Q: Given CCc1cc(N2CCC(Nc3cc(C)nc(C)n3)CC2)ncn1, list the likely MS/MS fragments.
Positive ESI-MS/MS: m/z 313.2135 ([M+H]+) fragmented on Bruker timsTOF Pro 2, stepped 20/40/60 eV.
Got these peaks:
80.0498 4
107.0615 6
124.0875 8
136.0879 56
162.1032 10
190.1348 24
313.2135 100
